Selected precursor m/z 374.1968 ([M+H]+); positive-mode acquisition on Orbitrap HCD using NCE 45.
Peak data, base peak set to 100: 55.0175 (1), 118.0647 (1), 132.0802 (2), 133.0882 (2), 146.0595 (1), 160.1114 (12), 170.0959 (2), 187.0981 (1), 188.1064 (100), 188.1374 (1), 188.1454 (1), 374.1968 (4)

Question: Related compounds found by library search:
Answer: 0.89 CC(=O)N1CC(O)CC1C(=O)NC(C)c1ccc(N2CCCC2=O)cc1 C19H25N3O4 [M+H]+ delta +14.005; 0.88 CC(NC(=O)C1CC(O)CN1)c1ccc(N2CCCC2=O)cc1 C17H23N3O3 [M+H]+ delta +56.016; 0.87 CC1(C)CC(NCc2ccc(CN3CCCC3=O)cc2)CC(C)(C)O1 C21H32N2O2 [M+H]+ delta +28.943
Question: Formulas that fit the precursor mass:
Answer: C14H33ClN3O4P (-0.5 ppm), C16H30F3NO3S (-0.9 ppm), C22H23N5O (-2.0 ppm); 25 CHNOPSFCl formulas within 5 ppm
Question: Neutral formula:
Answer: C22H23N5O
Question: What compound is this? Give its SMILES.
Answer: Cc1nc(NCc2cccc(N3CCCCC3=O)c2)cc(-c2ccccn2)n1
